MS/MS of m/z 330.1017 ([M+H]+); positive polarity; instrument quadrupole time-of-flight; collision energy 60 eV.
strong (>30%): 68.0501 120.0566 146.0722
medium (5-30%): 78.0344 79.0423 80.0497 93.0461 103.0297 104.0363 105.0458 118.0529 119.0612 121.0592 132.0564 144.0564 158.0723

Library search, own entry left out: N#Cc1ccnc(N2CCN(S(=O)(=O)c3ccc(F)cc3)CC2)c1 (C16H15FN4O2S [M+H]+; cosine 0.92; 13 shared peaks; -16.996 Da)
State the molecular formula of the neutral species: C15H15N5O2S
Major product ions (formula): 158.0723 C9H8N3+, 146.0722 C8H8N3+, 144.0564 C8H6N3+, 132.0564 C7H6N3+, 120.0566 C6H6N3+, 105.0458 C6H5N2+, 103.0297 C6H3N2+, 68.0501 C4H6N+
For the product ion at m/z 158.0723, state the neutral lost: C6H8N2O2S
Identify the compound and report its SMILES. N#Cc1cccnc1N1CCN(S(=O)(=O)c2cccnc2)CC1
